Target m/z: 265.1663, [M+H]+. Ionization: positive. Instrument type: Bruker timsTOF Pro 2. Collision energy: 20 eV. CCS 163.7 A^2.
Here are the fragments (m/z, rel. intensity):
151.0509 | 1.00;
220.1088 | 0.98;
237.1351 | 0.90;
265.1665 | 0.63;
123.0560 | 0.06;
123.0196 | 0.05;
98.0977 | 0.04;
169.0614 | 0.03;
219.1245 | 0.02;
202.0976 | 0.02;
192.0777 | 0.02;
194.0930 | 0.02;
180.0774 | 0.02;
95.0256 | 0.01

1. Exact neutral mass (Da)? 264.1586
2. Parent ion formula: C13H21N4O2+
3. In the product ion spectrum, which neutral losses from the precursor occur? C2H4 (ethylene) to 237.1351; C2H7N (dimethylamine or ethylamine) to 220.1088
4. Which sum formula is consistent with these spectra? C13H20N4O2
5. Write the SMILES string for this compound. CCOc1cnc(C(=O)N2CCC(N(C)C)C2)cn1
6. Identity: 1-(5-ethoxypyrazine-2-carbonyl)-N,N-dimethylpyrrolidin-3-amine
